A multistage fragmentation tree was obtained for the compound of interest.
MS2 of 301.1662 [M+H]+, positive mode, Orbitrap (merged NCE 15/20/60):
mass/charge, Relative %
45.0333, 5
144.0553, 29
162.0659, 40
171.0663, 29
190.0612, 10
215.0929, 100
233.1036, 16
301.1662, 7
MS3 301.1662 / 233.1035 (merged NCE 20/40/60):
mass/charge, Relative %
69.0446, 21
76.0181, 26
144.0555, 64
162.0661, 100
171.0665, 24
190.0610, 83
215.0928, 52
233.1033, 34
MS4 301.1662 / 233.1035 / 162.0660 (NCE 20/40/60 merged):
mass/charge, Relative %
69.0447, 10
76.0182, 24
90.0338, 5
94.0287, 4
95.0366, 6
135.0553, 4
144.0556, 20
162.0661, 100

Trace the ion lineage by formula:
C16H21N4O2+, minus C5H8 gives C11H13N4O2+
{"formula": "C16H20N4O2", "smiles": "CCC1(C)COCCN1C(=O)c1cc(-n2cccn2)ccn1"}
